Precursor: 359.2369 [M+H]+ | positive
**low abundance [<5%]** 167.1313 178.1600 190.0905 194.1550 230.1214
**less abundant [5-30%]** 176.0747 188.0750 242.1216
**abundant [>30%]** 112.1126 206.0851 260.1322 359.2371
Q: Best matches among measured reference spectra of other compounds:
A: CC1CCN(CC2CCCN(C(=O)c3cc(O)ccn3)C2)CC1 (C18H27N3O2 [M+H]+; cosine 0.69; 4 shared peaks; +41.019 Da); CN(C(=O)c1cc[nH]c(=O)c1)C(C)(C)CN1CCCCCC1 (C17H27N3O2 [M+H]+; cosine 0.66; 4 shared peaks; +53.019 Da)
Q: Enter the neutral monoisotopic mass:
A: 358.2290
Q: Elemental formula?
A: C18H34N2O3S
Q: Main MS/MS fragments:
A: 260.1322 C12H22NO3S+; 242.1216 C12H20NO2S+; 206.0851 C8H16NO3S+; 188.0750 C8H14NO2S+; 176.0747 C7H14NO2S+; 112.1126 C7H14N+
Q: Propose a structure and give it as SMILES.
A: O=S1(=O)CCC(O)(CN2CCCC(CN3CCCCCC3)C2)CC1
Q: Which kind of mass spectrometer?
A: Bruker timsTOF Pro 2
Q: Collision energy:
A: 40 eV
Q: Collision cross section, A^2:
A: 181.7
